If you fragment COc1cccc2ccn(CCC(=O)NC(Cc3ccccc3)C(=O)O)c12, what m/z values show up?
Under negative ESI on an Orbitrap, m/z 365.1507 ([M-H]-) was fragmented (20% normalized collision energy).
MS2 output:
# intense (30-100%)
218.0805 [C12H12NO3-] / 146.0600 [C9H8NO-]
# moderate (5-30%)
164.0704 [C9H10NO2-] / 365.1483 [C21H21N2O4-] / 174.0910 [C11H12NO-]
# faint (0-5%)
147.0439 [C9H7O2-]
